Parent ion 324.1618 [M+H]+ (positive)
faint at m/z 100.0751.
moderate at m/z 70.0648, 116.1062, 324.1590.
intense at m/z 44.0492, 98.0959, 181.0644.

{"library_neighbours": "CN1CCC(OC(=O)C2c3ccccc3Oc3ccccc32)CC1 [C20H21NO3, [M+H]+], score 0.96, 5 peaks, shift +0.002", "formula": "C17H25NO3S", "rdbe": "6", "smiles": "CCOC(=O)c1cc(C(C)C)sc1NC(=O)C1CCCCC1", "instrument": "Orbitrap ID-X", "collision_energy": "NCE 45%"}
